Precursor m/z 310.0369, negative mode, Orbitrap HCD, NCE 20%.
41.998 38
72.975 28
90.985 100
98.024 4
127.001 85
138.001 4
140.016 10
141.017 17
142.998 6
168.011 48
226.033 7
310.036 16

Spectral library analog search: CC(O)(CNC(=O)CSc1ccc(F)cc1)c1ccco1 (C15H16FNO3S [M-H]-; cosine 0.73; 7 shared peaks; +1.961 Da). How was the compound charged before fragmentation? [M-H]-. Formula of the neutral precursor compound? C14H14FNO2S2. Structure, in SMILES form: O=C(CSc1ccc(F)cc1)NCC(O)c1ccsc1.
